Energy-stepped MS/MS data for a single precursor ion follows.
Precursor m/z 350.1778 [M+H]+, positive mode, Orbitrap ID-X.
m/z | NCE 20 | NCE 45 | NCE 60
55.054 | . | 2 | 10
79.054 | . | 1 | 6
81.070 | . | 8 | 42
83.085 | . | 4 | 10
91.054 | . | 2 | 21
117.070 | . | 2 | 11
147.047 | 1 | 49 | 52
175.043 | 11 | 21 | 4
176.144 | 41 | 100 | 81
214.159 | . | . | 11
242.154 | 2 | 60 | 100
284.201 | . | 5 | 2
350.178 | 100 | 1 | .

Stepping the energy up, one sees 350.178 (C19H28NO3S+) lose its lead to 242.154 (C16H20NO+).
Product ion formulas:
242.154 C16H20NO+; 214.159 C15H20N+; 176.144 C12H18N+; 175.043 C7H11O3S+; 147.047 C6H11O2S+; 117.070 C9H9+; 91.054 C7H7+; 83.085 C6H11+
Which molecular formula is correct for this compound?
C19H27NO3S
Structural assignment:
O=C(CC1CCCS(=O)(=O)C1)N1CCC(Cc2ccccc2)CC1
